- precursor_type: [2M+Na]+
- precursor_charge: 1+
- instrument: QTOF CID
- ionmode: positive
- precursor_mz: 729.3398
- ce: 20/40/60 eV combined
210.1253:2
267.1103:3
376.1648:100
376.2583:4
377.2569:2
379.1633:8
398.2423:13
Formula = C20H23N3O3
Smiles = Cc1ccc(C(=O)N2CCC(NC(=O)c3cc(C4CC4)on3)CC2)cc1
